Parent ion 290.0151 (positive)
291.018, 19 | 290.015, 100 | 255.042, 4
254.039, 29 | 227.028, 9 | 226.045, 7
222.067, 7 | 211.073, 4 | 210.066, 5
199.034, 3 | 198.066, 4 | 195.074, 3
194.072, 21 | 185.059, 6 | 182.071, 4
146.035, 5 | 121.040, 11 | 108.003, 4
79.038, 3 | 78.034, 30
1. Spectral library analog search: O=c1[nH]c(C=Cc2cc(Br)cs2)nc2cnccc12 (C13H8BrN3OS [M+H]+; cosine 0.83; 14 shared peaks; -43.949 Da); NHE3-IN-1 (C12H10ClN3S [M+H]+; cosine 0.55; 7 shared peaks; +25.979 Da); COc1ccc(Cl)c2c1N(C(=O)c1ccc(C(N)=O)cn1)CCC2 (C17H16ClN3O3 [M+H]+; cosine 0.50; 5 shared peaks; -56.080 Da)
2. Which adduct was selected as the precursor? [M+H]+
3. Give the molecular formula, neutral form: C13H8ClN3OS
4. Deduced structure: O=c1[nH]c(C=Cc2ccc(Cl)s2)nc2cnccc12
5. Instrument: Bruker timsTOF Pro 2
6. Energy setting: 20/40/60 eV combined
7. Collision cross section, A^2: 169.0
